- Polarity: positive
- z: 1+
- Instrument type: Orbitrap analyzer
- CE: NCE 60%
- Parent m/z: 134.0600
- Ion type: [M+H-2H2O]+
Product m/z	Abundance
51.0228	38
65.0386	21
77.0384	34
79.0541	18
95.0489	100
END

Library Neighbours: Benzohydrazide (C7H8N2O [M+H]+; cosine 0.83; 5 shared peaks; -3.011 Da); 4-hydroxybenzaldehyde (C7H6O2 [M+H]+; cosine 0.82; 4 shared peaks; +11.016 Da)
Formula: C8H11NO3
Precursor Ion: C8H8NO+
Rdbe: 4
Class: Organoheterocyclic compounds > Pyridines and derivatives > Pyridoxines
Smiles: Cc1ncc(CO)c(CO)c1O
Name: pyridoxine
Reported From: Homo sapiens, Escherichia coli
